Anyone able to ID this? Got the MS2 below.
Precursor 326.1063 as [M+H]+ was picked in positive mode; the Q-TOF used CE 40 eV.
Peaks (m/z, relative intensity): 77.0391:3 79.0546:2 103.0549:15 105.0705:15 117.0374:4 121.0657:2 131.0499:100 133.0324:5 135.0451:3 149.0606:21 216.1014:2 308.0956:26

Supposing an [M+H]+ ion, M works out to 326.1063 - 1.0073 = 325.0990 Da.
Elemental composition C15H19NO5S (+1.9 ppm, RDBE 7), picked from 58 formulas within 10 ppm.
Key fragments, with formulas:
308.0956 C15H18NO4S+, loss of water (H2O)
149.0606 C9H9O2+, loss of C6H11NO3S
133.0324 C5H9O2S+, loss of C10H11NO3
131.0499 C9H7O+, loss of C6H13NO4S
117.0374 C5H9OS+, loss of C10H11NO4
105.0705 C8H9+, loss of C7H11NO5S
103.0549 C8H7+, loss of C7H13NO5S
Annotated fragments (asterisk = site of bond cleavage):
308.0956 *C(=O)c1ccc(CCC(=O)NCC2CCS(=O)(=O)C2)cc1
149.0606 *CCc1ccc(C(=O)O)cc1
133.0324 *CC1CCS(=O)(=O)C1
105.0705 *CCc1ccc(*)cc1
Our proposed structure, c1cc(C(=O)O)ccc1CCC(=O)NCC1CCS(=O)(=O)C1, matches the formula C15H19NO5S.
